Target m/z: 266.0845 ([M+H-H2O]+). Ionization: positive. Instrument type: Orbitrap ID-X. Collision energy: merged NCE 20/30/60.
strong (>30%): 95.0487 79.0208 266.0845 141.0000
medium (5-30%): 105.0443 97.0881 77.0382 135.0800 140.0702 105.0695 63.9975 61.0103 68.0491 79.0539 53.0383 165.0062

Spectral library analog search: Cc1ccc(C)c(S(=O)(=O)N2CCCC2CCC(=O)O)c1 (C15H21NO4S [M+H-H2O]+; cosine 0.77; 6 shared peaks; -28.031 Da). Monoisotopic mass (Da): 283.0878. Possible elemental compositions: C13H17NO4S (-0.1 ppm), C16H14ClN3 (+0.6 ppm), C10H18FNO5S (-4.2 ppm); 14 CHNOPSFCl formulas within 5 ppm. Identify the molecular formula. C13H17NO4S. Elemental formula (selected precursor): C13H16NO3S+. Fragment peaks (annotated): 141.0000 C6H5O2S+, 140.0702 C7H10NO2+, 97.0881 C6H11N+, 95.0487 C6H7O+, 77.0382 C6H5+. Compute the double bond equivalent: 6. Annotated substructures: carboxylic acid, sulfonamide, benzene ring, piperidine. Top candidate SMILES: O=C(O)CC1CCCN(S(=O)(=O)c2ccccc2)C1.
